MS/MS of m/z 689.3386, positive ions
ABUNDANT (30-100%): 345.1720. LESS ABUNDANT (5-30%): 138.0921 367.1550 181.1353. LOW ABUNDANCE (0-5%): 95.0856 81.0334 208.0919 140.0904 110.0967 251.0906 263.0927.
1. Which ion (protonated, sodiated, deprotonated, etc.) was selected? [2M+H]+
2. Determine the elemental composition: C18H21FN4O2
3. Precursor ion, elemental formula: C36H43F2N8O4+
4. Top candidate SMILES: CC(NC(=O)N1CC2C(C1)C2(C)C)c1nc(-c2cccc(F)c2)no1
5. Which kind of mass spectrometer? Bruker timsTOF Pro 2
6. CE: 40 eV
7. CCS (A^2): 255.7
